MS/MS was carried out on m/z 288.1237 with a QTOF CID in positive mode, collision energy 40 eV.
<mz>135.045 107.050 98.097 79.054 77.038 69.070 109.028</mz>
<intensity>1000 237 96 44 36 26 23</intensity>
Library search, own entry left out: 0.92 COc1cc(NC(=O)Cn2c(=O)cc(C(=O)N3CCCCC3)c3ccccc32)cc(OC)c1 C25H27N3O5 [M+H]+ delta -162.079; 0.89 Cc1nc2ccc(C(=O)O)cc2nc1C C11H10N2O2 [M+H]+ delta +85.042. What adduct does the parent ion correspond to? [M+H-NH3]+. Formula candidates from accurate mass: C11H23F3N2O2S (-0.9 ppm), C8H22ClFN6O3 (+1.2 ppm), C16H20N2O4 (+2.2 ppm), C15H25ClO4 (-3.8 ppm); 29 CHNOPSFCl formulas within 10 ppm. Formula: C16H20N2O4. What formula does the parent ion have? C16H18NO4+. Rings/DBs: 8. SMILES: O1c2ccccc2OCC1C(=O)N(CC(N)=O)C1CCCC1.
